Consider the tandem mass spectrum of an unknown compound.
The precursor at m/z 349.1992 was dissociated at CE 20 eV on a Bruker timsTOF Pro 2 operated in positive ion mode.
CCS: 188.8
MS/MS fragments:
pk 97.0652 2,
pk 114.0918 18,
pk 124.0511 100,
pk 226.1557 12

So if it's [M+H]+, the molecule itself is 349.1992 - 1.0073 = 348.1919 Da.
10 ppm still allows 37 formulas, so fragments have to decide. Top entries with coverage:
C13H25FN6O4 -0.6 ppm, 100%
C16H24N6O3 +2.7 ppm, 100%
C15H28N2O7 +6.5 ppm, 100%
Coverage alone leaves C16H24N6O3 and C15H28N2O7 tied. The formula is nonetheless C16H24N6O3 (+2.7 ppm, RDBE 8).
Fragment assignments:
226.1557 C11H20N3O2+, loss of C5H5N3O
124.0511 C5H6N3O+, loss of C11H19N3O2
114.0918 C6H12NO+, loss of C10H13N5O2
The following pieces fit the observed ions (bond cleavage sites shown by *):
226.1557 *NC(c1nc(C(C)C)no1)C1CCOCC1
124.0511 *C(=O)Nc1ccnn1C
114.0918 *NC(*)C1CCOCC1
Candidate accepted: CC(C)c1noc(C(NC(=O)Nc2ccnn2C)C2CCOCC2)n1, C16H24N6O3.
